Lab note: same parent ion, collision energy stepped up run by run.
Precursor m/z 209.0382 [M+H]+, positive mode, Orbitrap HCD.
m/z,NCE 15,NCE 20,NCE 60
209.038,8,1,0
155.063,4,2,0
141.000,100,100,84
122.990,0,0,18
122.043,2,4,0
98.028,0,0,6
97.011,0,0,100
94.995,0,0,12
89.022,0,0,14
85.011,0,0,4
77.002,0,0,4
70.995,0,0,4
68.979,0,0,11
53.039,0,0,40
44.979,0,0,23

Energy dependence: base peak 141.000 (C6H5O2S+) at low CE -> 97.011 (C5H5S+) at high CE.
Q: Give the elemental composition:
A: C9H8N2O2S
Q: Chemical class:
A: Organoheterocyclic compounds > Thiophenes > Thiophene carboxylic acids and derivatives
Q: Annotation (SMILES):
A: O=C(O)c1cc(Cn2cccn2)cs1
